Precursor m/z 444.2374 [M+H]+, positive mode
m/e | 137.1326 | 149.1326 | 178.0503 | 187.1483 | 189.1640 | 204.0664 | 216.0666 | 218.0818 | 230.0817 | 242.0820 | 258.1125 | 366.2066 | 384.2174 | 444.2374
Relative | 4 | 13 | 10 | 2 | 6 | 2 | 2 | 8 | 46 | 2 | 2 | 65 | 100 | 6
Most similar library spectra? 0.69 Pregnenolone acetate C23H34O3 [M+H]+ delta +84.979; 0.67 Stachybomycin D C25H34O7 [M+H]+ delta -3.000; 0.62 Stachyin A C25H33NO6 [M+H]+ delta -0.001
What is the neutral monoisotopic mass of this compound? 443.2308
Which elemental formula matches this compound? C25H33NO6
Fragment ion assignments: 384.2174 C23H30NO4+, 366.2066 C23H28NO3+, 230.0817 C13H12NO3+
Parent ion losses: C2H4O2 (acetic acid) to 384.2174
What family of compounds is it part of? Isoindoles and derivatives / Isoindoles
What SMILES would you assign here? CC(=O)OC1C(O)CC2(C)C(CCC(C)C23Cc2c(O)cc4c(c2O3)CNC4=O)C1(C)C
Q: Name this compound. Chartarlactam K
Which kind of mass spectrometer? Orbitrap ID-X
Collision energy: 20% (normalized)
